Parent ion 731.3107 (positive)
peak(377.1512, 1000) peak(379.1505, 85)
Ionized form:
[2M+Na]+
Composition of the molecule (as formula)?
C17H26N2O4S
Which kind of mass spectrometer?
Bruker timsTOF Pro 2
Collision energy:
20 eV
CCS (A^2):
262.4
